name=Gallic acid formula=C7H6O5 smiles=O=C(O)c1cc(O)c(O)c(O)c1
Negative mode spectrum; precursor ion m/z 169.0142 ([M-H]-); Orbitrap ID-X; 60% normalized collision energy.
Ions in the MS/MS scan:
{mz:41.003 ab:25; mz:51.024 ab:59; mz:67.019 ab:25; mz:69.034 ab:100; mz:79.018 ab:34 [C5H3O-]; mz:97.029 ab:46 [C5H5O2-]; mz:124.016 ab:66 [C6H4O3-]; mz:125.024 ab:47 [C6H5O3-]}
